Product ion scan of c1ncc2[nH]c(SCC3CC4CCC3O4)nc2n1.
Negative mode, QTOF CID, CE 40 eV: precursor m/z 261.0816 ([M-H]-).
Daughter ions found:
strong (>30%): 150.000 151.008
medium (5-30%): 92.026 119.036 122.989 261.082
weak (<5%): 95.979 148.993
